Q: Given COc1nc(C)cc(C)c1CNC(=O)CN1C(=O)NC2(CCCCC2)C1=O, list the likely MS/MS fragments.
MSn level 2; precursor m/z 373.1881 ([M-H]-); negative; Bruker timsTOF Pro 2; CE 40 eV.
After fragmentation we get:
136.077 -- 3
167.082 -- 26
181.098 -- 71
206.093 -- 3
224.104 -- 100
373.188 -- 21
